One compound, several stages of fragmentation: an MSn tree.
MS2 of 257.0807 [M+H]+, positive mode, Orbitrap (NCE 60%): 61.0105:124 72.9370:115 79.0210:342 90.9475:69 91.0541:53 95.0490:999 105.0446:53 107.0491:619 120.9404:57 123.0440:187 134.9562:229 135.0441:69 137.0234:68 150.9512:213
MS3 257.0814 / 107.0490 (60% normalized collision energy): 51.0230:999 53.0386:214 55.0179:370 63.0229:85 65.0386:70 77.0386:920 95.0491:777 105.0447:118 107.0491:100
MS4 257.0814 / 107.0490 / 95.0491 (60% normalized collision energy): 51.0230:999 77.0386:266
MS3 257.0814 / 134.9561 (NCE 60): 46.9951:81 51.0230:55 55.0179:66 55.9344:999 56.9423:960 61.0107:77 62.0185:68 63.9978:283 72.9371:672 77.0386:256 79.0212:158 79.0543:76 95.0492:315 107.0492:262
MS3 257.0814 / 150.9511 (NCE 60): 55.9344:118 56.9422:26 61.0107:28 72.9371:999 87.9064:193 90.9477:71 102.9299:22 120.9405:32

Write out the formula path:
C15H13O4+, minus C8H6O3 gives C7H7O+, minus C gives C6H7O+
Question: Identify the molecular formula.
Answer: C15H12O4
Question: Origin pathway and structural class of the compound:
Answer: Shikimates and Phenylpropanoids / Isoflavonoids
Question: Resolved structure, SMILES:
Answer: O=C1c2ccc(O)cc2OCC1c1ccc(O)cc1
Question: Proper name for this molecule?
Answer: dihydrodaidzein
Question: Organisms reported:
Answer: Pericopsis mooniana, Glycyrrhiza uralensis
